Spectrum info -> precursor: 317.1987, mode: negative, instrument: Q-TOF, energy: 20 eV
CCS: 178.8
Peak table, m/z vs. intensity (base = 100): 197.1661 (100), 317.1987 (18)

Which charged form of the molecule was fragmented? [M-H]-. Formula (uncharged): C17H26N4O2. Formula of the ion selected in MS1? C17H25N4O2-. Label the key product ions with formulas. 197.1661 C11H21N2O-. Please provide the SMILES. CC(C)C(C)NC(=O)C1CCN(C(=O)Nc2ccncc2)CC1.
